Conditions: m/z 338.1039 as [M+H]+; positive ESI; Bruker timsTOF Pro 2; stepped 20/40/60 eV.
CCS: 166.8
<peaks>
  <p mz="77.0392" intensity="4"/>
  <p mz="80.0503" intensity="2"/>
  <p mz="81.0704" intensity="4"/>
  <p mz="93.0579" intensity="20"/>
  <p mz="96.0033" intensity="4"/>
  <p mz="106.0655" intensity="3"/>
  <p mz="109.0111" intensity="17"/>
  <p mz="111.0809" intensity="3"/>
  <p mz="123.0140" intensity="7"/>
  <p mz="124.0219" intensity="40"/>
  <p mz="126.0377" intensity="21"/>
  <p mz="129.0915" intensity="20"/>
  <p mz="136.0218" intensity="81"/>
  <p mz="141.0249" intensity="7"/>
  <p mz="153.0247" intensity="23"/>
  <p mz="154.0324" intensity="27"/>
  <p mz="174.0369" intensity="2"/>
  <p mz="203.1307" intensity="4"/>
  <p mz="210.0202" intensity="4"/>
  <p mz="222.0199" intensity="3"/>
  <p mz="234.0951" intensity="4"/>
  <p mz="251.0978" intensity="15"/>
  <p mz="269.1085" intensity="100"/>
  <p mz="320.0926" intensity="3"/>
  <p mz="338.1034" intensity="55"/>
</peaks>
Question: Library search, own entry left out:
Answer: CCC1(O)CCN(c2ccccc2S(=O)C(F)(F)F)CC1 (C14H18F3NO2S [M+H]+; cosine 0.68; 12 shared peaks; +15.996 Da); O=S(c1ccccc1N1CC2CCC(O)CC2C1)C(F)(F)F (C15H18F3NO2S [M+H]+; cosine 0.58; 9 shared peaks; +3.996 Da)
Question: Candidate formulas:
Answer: C13H21Cl2N3O3 (+1.9 ppm), C14H18F3NO3S (+2.0 ppm), C10H17F5N3O2P (-3.7 ppm), C7H22Cl2N7O2P (+4.9 ppm), C13H24NO3PS2 (+9.2 ppm); 78 CHNOPSFCl formulas within 10 ppm
Question: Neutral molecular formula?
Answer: C14H18F3NO3S
Question: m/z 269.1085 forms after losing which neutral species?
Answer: CF3
Question: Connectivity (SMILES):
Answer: O=S(c1ccccc1NCC1(CO)CCOCC1)C(F)(F)F
Question: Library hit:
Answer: (4-{[(2-trifluoromethanesulfinylphenyl)amino]methyl}oxan-4-yl)methanol
